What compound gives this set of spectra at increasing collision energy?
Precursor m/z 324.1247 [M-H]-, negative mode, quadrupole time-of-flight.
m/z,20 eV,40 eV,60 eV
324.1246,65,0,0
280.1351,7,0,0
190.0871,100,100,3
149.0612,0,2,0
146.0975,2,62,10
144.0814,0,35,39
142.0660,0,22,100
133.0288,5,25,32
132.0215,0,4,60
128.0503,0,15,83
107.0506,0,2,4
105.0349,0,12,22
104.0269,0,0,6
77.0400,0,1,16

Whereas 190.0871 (C11H12NO2-) is the most intense fragment under gentle conditions, 142.0660 (C10H8N-) prevails under harsh ones.
1. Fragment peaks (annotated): 190.0871 C11H12NO2-, 146.0975 C10H12N-, 144.0814 C10H10N-, 142.0660 C10H8N-, 133.0288 C8H5O2-, 132.0215 C8H4O2-, 128.0503 C9H6N-, 105.0349 C7H5O-
2. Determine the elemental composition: C19H19NO4
3. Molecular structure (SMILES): O=C(O)CC1CCN(C(=O)Cc2ccc(O)cc2)c2ccccc21
